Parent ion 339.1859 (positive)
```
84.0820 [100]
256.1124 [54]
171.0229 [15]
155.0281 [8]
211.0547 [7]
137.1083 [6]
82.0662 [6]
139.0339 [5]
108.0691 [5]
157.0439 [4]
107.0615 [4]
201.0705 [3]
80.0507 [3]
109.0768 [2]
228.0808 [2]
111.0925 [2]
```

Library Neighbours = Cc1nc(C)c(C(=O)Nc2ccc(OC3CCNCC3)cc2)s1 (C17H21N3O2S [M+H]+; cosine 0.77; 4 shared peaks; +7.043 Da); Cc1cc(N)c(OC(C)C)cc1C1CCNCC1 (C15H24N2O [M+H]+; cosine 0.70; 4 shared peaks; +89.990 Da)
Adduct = [M+H]+
Formula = C16H26N4O2S
Precursor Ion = C16H27N4O2S+
Smiles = CCn1nc(C2CC2)cc1S(=O)(=O)N(C1CCNCC1)C1CC1
Instrument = Bruker timsTOF Pro 2
Collision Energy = 40 eV
Ccs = 182.2
